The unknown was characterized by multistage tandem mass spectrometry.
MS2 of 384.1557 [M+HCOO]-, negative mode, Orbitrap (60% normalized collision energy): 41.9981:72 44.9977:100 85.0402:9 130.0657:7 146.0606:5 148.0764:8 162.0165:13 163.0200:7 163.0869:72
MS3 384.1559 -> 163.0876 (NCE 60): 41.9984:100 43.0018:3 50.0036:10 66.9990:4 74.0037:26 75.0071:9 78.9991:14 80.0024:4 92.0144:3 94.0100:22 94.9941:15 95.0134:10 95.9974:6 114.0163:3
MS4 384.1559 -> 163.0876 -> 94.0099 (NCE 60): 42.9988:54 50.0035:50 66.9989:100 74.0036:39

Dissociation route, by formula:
C20H22N3O5- -(C11H11NO4)-> C9H11N2O-
Best-fit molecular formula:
C19H21N3O3
Which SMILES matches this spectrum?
O=C(NCCNC(=O)c1ccccc1)NC1c2ccccc2CC1O
